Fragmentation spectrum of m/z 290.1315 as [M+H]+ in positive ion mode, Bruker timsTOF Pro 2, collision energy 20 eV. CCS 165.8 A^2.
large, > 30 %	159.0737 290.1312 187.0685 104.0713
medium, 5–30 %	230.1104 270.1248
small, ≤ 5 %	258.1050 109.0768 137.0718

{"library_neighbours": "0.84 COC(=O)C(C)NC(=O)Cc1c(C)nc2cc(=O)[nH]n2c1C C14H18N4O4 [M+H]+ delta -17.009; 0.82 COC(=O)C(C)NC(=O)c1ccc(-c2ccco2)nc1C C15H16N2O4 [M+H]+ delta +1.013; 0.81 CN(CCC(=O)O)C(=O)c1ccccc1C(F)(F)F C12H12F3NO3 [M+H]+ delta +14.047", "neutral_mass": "289.1238", "candidate_formulas": "C12H17F2N3O3 (+1.5 ppm), C7H18ClF2N7O (+4.4 ppm), C14H24ClNOS (-8.6 ppm), C18H15N3O (+9.4 ppm), C10H16F5N3O (+9.9 ppm); 26 CHNOPSFCl formulas within 10 ppm", "formula": "C12H17F2N3O3", "precursor_ion": "C12H18F2N3O3+", "rdbe": "5", "smiles": "COC(=O)C(C)NC(=O)Cc1c(C)nn(C(F)F)c1C"}
